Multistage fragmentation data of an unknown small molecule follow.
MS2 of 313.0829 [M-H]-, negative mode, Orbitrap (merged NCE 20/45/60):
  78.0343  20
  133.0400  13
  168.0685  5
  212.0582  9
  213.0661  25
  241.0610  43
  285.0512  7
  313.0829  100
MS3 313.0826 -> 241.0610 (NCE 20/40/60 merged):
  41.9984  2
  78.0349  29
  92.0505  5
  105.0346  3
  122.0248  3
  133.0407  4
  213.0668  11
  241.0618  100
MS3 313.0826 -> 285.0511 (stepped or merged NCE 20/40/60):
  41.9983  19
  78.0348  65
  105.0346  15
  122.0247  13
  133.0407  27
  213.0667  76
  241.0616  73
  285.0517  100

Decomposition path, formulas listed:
C16H13N2O5- -(C3H4O2)-> C13H9N2O3-
C16H13N2O5- -(C2H4)-> C14H9N2O5-
{"formula": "C16H14N2O5", "smiles": "CCOC(=O)c1c(C)c(=O)oc2c1c(=O)[nH]n2-c1ccccc1"}
